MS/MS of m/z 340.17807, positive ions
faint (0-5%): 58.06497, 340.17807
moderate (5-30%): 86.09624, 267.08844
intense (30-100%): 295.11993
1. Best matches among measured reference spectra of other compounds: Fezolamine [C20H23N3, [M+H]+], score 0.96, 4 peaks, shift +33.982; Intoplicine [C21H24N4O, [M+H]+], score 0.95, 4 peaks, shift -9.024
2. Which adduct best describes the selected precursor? [M+H]+
3. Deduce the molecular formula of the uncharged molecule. C18H21N5O2
4. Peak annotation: 295.11993 C16H15N4O2+; 267.08844 C14H11N4O2+; 86.09624 C5H12N+
5. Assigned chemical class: Pyrazolopyrimidines / Pyrazolo1,5-apyrimidines
6. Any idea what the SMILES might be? CN(C)CCCNc1ccn2ncc(-c3ccc4c(c3)OCO4)c2n1
7. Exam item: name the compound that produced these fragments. RET-IN-3
8. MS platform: Orbitrap ID-X
9. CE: 30% (normalized)
